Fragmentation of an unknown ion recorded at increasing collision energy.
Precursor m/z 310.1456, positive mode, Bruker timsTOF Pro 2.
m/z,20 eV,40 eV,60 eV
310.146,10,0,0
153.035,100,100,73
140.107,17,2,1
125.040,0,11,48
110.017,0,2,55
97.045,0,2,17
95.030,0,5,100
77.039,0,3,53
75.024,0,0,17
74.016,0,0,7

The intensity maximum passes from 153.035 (C8H6FO2+) at low energy to 95.030 (C6H4F+) at high energy.
Question: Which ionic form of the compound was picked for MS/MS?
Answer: [M+H]+
Question: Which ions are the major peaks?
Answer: 153.035 C8H6FO2+; 140.107 C8H14NO+; 125.040 C7H6FO+; 110.017 C6H3FO+; 97.045 C6H6F+; 95.030 C6H4F+
Question: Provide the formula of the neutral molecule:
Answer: C16H20FNO4
Question: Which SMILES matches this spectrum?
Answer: COc1ccc(C(=O)N2CCCCC2CCC(=O)O)cc1F
